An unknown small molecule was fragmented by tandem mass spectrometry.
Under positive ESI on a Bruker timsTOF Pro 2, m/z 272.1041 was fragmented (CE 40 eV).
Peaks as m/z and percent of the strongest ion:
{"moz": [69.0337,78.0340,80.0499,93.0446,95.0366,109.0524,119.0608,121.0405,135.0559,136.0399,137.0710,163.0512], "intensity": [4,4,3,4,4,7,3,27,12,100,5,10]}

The [M+H]+ assignment implies a neutral mass of 272.1041 - 1.0073 = 271.0968 Da.
Formula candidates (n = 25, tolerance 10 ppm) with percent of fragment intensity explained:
C11H14FN3O4 0.0 ppm, 100%
C14H13N3O3 +4.2 ppm, 100%
C9H14ClN7O +7.3 ppm, 100%
C8H14N7O2P +8.0 ppm, 100%
C11H17N3O3S -8.3 ppm, 100%
Result: C14H13N3O3 (+4.2 ppm, RDBE 10). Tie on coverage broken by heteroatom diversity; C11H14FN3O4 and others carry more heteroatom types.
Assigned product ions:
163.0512 C8H7N2O2+, loss of C6H7NO
137.0710 C7H9N2O+, loss of C7H5NO2
136.0399 C7H6NO2+, loss of C7H8N2O
135.0559 C7H7N2O+, loss of C7H7NO2
121.0405 C6H5N2O+, loss of C8H9NO2
109.0524 C6H7NO+, loss of C8H7N2O2
95.0366 C5H5NO+, loss of C9H9N2O2
93.0446 C5H5N2+, loss of C9H9NO3
78.0340 C5H4N+, loss of C9H10N2O3
Pieces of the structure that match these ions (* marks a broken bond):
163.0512 *C(=O)N1CCOc2ncccc21
137.0710 *N1CCOc2ncccc21
136.0399 *C(=O)c1cc(C2CC2)on1
135.0559 *N1CCOc2ncccc21
Conclusion: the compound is O=C(c1cc(C2CC2)on1)N1CCOc2ncccc21, formula C14H13N3O3.
